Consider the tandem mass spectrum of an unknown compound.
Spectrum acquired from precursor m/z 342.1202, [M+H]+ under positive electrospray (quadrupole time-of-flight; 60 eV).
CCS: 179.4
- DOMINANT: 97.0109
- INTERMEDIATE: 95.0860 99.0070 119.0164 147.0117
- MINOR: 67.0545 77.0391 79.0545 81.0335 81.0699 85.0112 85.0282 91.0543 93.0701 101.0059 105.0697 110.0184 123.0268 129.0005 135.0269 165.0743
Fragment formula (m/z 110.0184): C6H6S+. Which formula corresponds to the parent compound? C16H23NO3S2. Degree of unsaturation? 6. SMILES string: O=C(CC1CS(=O)(=O)C1)NCC1(c2cccs2)CCCCC1.
